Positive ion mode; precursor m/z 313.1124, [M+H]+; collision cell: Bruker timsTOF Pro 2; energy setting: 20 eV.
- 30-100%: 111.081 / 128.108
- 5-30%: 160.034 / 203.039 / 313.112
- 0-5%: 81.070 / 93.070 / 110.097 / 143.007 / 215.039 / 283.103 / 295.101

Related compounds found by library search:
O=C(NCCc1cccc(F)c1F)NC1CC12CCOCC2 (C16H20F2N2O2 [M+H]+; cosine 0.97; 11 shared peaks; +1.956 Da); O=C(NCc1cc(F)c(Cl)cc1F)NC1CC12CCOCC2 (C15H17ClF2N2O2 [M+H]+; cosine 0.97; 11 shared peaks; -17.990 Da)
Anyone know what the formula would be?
C15H18ClFN2O2
Top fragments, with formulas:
160.034 C7H8ClFN+, 128.108 C7H14NO+, 111.081 C7H11O+
Give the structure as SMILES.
C(NC(=O)NC1CC12CCOCC2)c1c(F)cccc1Cl
Annotated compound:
1-[(2-chloro-6-fluorophenyl)methyl]-3-{6-oxaspiro[2.5]octan-1-yl}urea
